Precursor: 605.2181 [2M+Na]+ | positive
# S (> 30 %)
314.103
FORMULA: C13H14FN5O2
RDBE: 9
INSTRUMENT: Bruker timsTOF Pro 2
COLLISION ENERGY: 20 eV
CCS: 223.7
